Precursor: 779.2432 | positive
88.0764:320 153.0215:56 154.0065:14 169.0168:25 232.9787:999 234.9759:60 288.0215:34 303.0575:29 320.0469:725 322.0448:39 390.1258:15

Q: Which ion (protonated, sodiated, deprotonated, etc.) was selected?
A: [2M+H]+
Q: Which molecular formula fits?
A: C16H24ClN3O4S
Q: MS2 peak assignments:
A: 153.0215 C7H6ClN2+; 88.0764 C4H10NO+
Q: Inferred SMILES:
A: CCC(C)(C)NC(=O)c1ccc(NS(=O)(=O)N2CC(OC)C2)cc1Cl
Q: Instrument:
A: Bruker timsTOF Pro 2
Q: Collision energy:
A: 60 eV
Q: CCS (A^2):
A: 274.2
